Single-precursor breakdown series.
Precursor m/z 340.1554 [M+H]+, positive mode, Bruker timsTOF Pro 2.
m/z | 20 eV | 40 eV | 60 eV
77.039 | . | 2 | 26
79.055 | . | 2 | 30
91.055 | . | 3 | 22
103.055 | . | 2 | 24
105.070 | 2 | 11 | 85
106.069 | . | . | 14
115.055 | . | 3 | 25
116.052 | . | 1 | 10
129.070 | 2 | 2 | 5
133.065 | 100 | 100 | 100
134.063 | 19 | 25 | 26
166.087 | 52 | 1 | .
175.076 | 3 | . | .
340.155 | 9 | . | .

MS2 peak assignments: 166.087 C9H12NO2+, 133.065 C9H9O+, 116.052 C8H6N+, 115.055 C9H7+, 105.070 C8H9+, 103.055 C8H7+, 91.055 C7H7+, 79.055 C6H7+. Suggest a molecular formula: C20H21NO4. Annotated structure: COC(=O)c1ccccc1N(C)C(=O)CC1OCCc2ccccc21. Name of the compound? methyl 2-[2-(3,4-dihydro-1H-2-benzopyran-1-yl)-N-methylacetamido]benzoate.
